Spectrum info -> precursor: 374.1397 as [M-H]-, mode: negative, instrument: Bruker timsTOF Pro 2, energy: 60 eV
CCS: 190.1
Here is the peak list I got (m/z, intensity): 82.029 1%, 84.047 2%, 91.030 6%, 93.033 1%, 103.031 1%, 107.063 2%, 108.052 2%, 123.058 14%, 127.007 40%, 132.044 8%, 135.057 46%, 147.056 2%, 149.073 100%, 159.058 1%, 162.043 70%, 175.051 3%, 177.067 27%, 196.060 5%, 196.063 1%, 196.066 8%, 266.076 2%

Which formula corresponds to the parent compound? C18H22ClN5O2. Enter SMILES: Cc1nc(C)c(CCC(=O)N2CCN(c3ncccc3Cl)CC2)c(=O)[nH]1.
